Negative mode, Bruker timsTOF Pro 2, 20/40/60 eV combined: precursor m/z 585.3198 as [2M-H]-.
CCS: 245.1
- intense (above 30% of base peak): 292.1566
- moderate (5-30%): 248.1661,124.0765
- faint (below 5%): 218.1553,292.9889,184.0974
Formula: C16H23NO4
Smiles: O=C(O)C1CN(C(=O)C2CCC3CC32)CC1C1CCOC1
